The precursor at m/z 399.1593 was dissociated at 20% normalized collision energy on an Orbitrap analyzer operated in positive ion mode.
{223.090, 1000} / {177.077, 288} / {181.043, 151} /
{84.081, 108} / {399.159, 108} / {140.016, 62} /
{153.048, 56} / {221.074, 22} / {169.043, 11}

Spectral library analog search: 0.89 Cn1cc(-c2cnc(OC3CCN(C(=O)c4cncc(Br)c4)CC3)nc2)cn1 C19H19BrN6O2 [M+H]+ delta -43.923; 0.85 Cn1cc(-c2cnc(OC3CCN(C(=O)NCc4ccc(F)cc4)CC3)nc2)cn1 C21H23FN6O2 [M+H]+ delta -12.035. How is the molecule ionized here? [M+H]+. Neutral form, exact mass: 398.1525. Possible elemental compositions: C15H27FN2O7S (-0.7 ppm), C19H22N6O2S (-1.2 ppm), C17H32FO3PS2 (+1.4 ppm), C14H28ClF4N2O2P (+1.8 ppm), C19H19FN6O3 (+4.4 ppm); 73 CHNOPSFCl formulas within 5 ppm. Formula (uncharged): C19H22N6O2S. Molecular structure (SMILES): Cc1ncc(CC(=O)N2CCC(Oc3ncc(-c4cnn(C)c4)cn3)CC2)s1.
